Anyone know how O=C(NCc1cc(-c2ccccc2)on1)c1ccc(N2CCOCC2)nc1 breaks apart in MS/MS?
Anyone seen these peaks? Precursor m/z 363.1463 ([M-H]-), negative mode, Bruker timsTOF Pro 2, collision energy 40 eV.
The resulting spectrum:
strong (>30%): 144.046 [C9H6NO-]
medium (5-30%): 102.036 [C7H4N-] 126.035 [C9H4N-]
weak (<5%): 65.999 [C3NO-]
